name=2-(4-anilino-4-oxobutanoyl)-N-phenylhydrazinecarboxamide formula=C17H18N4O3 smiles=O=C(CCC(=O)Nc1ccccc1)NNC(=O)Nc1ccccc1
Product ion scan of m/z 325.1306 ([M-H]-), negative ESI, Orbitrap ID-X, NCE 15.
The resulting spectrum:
[92.050, 3%]
[113.035, 100%]
[206.092, 45%]
[232.072, 9%]
[325.130, 17%]
